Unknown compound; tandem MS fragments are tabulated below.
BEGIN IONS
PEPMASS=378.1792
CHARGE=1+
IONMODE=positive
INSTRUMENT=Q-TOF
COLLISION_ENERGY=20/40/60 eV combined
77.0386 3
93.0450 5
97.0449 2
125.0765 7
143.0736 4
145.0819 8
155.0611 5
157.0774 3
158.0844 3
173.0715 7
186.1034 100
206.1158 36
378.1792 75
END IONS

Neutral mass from [M+H]+: 378.1792 - 1.0073 = 377.1719 Da.
Formula: C20H22F3N3O, +1.1 ppm, RDBE 10 (one of 70 candidates at 10 ppm).
Given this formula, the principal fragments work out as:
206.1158 C10H15F3N+, loss of C10H8N2O
173.0715 C10H9N2O+, loss of C10H14F3N
145.0819 C8H11F2+, loss of C12H12FN3O
125.0765 C8H10F+, loss of C12H13F2N3O
93.0450 C5H5N2+, loss of C15H18F3NO
Note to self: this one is CN(C(=O)CC1CCC(C(F)(F)F)CC1)c1ccc(-c2ccccc2)nn1, C20H22F3N3O.
Note: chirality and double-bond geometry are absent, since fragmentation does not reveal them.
